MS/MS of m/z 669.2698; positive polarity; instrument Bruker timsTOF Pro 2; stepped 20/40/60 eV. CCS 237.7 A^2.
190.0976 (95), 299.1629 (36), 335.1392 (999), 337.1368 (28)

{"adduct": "[2M+H]+", "formula": "C15H19ClN6O", "fragments": "190.0976 C10H12N3O+", "smiles": "Cn1ncc(N2CCC(c3nncn3C3CC3)CC2)c(Cl)c1=O", "name": "4-chloro-5-[4-(4-cyclopropyl-4H-1,2,4-triazol-3-yl)piperidin-1-yl]-2-methyl-2,3-dihydropyridazin-3-one"}
